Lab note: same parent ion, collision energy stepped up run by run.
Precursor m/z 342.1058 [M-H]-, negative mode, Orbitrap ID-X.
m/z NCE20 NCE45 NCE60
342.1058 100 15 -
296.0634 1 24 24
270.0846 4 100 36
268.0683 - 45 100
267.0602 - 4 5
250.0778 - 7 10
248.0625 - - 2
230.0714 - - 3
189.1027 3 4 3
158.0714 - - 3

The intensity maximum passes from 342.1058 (C18H14F2N3O2-) at low energy to 268.0683 (C15H8F2N3-) at high energy.
MolecularFormula: C18H15F2N3O2. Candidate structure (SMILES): c1(C(=O)OCC)cnc2nc(C)ccc2c1Nc1ccc(F)c(F)c1.
